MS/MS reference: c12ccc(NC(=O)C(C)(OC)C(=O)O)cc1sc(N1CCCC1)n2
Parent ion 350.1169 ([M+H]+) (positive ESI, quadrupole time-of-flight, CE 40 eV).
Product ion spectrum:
MZ | Intensity | annotation
---: | ---: | ---:
220.0910 | 100.0 | C11H14N3S+
222.0877 | 5.4 | 
290.0957 | 2.3 | C14H16N3O2S+
306.1275 | 5.8 | C15H20N3O2S+
Ion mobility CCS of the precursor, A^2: 189.6
